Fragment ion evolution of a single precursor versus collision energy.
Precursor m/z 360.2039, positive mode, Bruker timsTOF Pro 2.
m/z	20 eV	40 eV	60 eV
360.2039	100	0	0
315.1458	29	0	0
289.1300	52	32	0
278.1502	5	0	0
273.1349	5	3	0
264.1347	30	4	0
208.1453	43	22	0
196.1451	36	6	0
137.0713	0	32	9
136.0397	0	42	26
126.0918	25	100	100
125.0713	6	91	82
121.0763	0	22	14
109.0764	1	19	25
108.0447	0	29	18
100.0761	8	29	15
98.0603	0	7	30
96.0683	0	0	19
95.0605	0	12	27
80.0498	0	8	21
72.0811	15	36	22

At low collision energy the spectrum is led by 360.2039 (C18H26N5O3+); at high energy, 126.0918 (C7H12NO+) takes over.
Q: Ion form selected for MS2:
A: [M+H]+
Q: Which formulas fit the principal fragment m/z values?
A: 315.1458 C16H19N4O3+; 289.1300 C14H17N4O3+; 264.1347 C13H18N3O3+; 208.1453 C11H18N3O+; 196.1451 C10H18N3O+; 137.0713 C7H9N2O+; 136.0397 C7H6NO2+; 126.0918 C7H12NO+
Q: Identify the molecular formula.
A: C18H25N5O3
Q: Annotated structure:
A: CCN1CCOC(CNC(=O)c2cc(C3CC3)no2)C1c1ccnn1C
Q: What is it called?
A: 3-cyclopropyl-N-{[(2S,3S)-4-ethyl-3-(1-methyl-1H-pyrazol-5-yl)morpholin-2-yl]methyl}-1,2-oxazole-5-carboxamide
